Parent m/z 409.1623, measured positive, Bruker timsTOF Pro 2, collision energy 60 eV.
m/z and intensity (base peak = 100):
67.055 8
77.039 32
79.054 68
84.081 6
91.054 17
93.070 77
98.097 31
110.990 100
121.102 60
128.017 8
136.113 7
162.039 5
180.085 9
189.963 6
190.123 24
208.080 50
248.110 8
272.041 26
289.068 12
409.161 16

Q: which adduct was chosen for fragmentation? [M+H]+. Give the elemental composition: C20H28N2O3S2. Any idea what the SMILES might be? CC1CCN(S(=O)(=O)c2ccc(C(=O)N3C4CC5CC(C4)CC3C5)s2)CC1.
